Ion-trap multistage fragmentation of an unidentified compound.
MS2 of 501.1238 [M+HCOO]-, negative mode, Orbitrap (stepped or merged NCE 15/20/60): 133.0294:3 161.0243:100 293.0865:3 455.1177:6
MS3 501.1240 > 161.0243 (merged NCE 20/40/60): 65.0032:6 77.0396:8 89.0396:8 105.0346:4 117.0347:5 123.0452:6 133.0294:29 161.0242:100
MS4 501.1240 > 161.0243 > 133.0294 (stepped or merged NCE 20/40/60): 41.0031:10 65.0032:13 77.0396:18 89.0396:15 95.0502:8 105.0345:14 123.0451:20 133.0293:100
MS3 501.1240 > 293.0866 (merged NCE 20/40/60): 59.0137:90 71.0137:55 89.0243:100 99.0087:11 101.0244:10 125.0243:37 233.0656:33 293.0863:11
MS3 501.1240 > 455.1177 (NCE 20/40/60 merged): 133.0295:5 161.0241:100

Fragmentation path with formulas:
C21H25O14- -(C12H20O11)-> C9H5O3- -(CO)-> C8H5O2-
C21H25O14- -(C10H8O5)-> C11H17O9-
C21H25O14- -(CH2O2)-> C20H23O12-
- Give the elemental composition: C20H24O12
- Classification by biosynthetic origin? Shikimates and Phenylpropanoids > Coumarins
- Compound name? apiosylskimmin
- What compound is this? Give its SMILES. O=c1ccc2ccc(OC3OC(COC4OCC(O)(CO)C4O)C(O)C(O)C3O)cc2o1
